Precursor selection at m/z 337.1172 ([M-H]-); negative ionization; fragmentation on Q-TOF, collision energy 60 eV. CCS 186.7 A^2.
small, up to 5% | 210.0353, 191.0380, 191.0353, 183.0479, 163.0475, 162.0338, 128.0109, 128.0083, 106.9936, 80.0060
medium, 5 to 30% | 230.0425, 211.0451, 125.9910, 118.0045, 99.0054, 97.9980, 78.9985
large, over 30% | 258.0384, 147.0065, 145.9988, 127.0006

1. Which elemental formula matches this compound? C17H17F3N2O2
2. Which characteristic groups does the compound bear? amide; phenol; tertiary amine; benzene ring; aryl fluoride
3. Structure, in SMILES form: c1cc(CCN(C)C)ccc1NC(=O)c1cc(F)c(F)c(O)c1F
